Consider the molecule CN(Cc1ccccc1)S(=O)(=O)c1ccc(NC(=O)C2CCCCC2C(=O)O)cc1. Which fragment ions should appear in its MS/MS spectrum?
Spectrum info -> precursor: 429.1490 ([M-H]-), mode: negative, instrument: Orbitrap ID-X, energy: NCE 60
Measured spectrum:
155.005 <1.00> [C6H5NO2S-]  107.038 <0.54> [C6H5NO-]  275.087 <0.14>  92.051 <0.12> [C6H6N-]  184.031 <0.09> [C7H8N2O2S-]  91.043 <0.07> [C6H5N-]  109.066 <0.04> [C7H9O-]  91.981 <0.04> [CH2NO2S-]  153.056 <0.03> [C8H9O3-]  64.970 <0.02> [HO2S-]
